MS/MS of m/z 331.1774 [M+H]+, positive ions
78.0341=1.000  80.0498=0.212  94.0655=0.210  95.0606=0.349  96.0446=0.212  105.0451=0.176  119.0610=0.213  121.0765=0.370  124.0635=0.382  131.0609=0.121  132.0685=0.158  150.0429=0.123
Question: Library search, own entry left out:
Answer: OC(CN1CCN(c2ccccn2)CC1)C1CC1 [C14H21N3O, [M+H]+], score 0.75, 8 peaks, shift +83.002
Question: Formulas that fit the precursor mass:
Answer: C14H29ClF2N2S (-2.1 ppm), C17H22N4O3 (+2.8 ppm), C11H24F2N4O5 (-4.1 ppm), C17H22F4N2 (-5.4 ppm); 37 CHNOPSFCl formulas within 10 ppm
Question: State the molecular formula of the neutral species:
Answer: C17H22N4O3
Question: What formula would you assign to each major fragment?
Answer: 124.0635 C6H8N2O+, 121.0765 C7H9N2+, 119.0610 C7H7N2+, 96.0446 C5H6NO+, 95.0606 C5H7N2+, 94.0655 C6H8N+, 80.0498 C5H6N+, 78.0341 C5H4N+
Question: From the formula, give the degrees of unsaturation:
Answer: 9
Question: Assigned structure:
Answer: c1cc(C2OCCCC2C(=O)N(C)c2ncccc2OC)n(C)n1
Question: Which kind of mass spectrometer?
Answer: Bruker timsTOF Pro 2
Question: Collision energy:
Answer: 60 eV
Question: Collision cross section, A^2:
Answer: 175.1
